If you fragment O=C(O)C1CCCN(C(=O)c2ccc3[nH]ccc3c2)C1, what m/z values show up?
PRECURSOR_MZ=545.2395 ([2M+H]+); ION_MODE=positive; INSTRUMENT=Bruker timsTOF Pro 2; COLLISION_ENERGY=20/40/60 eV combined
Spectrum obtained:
116.050,14
134.062,5
144.044,48
273.123,100
CCS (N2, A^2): 220.2
